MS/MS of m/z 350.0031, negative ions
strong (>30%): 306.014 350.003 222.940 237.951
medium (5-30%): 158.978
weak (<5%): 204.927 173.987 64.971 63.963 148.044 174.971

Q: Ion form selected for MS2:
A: [M-H]-
Q: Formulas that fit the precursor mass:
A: C13H15Cl2NO4S (+1.4 ppm), C11H6ClN7O5 (-4.3 ppm), C19H10ClNO2S (-4.8 ppm); 122 CHNOPSFCl formulas within 10 ppm
Q: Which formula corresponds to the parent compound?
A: C13H15Cl2NO4S
Q: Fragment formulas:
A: 306.014 C12H14Cl2NO2S-, 237.951 C7H6Cl2NO2S-, 222.940 C7H5Cl2O2S-, 204.927 C7H3Cl2OS-, 158.978 C7H5Cl2-
Q: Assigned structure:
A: Cc1cc(Cl)c(Cl)cc1S(=O)(=O)N1CCC(C(=O)O)CC1
Q: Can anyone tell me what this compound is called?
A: 1-(4,5-dichloro-2-methylbenzenesulfonyl)piperidine-4-carboxylic acid
Q: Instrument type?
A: Bruker timsTOF Pro 2
Q: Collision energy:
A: 20/40/60 eV combined
Q: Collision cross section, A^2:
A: 178.8
